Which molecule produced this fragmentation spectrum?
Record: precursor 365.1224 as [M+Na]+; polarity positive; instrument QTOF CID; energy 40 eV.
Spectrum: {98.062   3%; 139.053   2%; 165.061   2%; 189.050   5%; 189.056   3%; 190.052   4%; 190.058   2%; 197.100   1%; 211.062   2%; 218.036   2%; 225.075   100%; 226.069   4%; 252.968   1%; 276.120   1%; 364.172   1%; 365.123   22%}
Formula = C17H18N4O4
Smiles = NC(=O)c1ccn(-c2ccccc2NC(=O)C2CCC(C(=O)O)C2)n1
